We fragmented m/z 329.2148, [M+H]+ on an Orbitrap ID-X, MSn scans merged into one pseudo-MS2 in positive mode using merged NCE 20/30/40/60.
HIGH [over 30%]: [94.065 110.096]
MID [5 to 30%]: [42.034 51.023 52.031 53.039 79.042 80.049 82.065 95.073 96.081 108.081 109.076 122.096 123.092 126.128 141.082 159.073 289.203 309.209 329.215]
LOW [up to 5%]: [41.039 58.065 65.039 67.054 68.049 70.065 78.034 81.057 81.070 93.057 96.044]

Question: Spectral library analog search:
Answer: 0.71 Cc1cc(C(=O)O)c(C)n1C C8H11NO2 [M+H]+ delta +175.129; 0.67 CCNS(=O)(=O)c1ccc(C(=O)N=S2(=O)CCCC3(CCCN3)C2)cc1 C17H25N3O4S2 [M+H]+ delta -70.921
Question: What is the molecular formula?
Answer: C16H26F2N4O
Question: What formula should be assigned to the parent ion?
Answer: C16H27F2N4O+
Question: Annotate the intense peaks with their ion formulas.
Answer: 309.209 C16H26FN4O+, 122.096 C8H12N+, 110.096 C7H12N+, 96.081 C6H10N+, 94.065 C6H8N+
Question: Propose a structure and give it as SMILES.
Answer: C1CN(C)CCC1CCNC(=O)Cc1c(C)nn(C(F)F)c1C
